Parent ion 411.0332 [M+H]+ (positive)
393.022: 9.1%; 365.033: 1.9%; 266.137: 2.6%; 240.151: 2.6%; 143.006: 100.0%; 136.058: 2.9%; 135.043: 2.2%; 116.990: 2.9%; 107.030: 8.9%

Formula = C16H12ClFN4O4S
Fragments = 393.022 C16H11ClFN4O3S+, 143.006 C7H5ClF+, 107.030 C7H4F+
Rdbe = 12
Groups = carboxylic acid; thioether; benzene ring; pyrimidine; aryl fluoride; aryl chloride
Name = 3-(2-{[(2-chloro-6-fluorophenyl)methyl]sulfanyl}-7-hydroxy-4-oxo-3,4-dihydropteridin-6-yl)propanoic acid
Smiles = O=C(O)CCc1nc2c(=O)[nH]c(SCc3c(F)cccc3Cl)nc2nc1O
Instrument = Bruker timsTOF Pro 2
Collision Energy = stepped 20/40/60 eV
Ccs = 198.7
